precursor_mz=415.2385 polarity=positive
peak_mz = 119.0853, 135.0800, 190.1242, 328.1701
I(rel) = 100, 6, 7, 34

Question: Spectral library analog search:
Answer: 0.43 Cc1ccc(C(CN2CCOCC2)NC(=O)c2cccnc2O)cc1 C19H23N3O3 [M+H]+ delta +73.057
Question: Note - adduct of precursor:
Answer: [M+H]+
Question: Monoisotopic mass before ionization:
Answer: 414.2307
Question: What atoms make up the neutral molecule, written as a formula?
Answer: C27H30N2O2
Question: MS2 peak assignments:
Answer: 328.1701 C23H22NO+, 119.0853 C9H11+
Question: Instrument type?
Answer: Orbitrap ID-X
Question: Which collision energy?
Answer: NCE 20%
